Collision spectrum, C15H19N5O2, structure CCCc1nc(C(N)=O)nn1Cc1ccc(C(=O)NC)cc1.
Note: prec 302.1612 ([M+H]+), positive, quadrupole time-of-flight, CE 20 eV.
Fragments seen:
short (up to 5%): 285.135
medium (5 to 30%): 120.082; 271.119; 302.161
tall (over 30%): 148.076
